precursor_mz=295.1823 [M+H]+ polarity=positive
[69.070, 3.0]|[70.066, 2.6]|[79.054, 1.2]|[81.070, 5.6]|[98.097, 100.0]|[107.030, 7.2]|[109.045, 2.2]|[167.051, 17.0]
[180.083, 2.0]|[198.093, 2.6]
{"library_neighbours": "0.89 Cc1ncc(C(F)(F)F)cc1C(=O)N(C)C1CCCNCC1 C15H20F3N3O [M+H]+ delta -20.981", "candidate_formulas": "C16H23FN2O2 (+2.3 ppm), C11H24ClFN6 (+5.2 ppm), C9H20F2N8O (+7.5 ppm); 13 CHNOPSFCl formulas within 10 ppm", "formula": "C16H23FN2O2", "fragments": "167.051 C9H8FO2+, 107.030 C7H4F+, 98.097 C6H12N+", "rdbe": "6", "smiles": "COCc1ccc(C(=O)N(C)C2CCCNCC2)cc1F", "instrument": "Bruker timsTOF Pro 2", "collision_energy": "40 eV", "ccs": "174.8"}
